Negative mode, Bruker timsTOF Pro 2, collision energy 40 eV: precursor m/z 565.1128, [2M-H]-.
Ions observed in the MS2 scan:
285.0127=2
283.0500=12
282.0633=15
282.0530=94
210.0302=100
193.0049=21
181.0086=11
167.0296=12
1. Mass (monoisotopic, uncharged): 283.0611
2. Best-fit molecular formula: C13H14ClNO4
3. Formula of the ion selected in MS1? C26H27Cl2N2O8-
4. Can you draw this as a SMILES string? O=C(O)CCNC(=O)C1COc2ccc(Cl)cc2C1
